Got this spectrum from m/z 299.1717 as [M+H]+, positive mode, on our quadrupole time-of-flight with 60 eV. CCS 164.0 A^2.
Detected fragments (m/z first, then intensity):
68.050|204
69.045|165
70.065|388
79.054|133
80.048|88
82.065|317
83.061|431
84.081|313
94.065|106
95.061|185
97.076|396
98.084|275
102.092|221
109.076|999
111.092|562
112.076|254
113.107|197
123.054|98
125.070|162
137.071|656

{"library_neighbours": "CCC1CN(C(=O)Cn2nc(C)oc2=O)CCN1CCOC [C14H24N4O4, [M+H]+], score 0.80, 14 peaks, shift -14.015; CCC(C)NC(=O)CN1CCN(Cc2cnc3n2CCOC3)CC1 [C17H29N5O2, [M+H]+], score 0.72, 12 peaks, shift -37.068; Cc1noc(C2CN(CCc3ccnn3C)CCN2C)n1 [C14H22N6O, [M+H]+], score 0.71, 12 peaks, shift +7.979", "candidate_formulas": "C13H28ClFN2S (-0.5 ppm), C13H22N4O4 (+1.1 ppm), C12H26O8 (+5.6 ppm); 19 CHNOPSFCl formulas within 10 ppm", "formula": "C13H22N4O4", "precursor_ion": "C13H23N4O4+", "fragments": "137.071 C7H9N2O+, 111.092 C6H11N2+, 109.076 C6H9N2+, 97.076 C5H9N2+, 70.065 C4H8N+", "smiles": "COCCN1CCN(C(=O)Cn2nc(C)oc2=O)CC1C"}
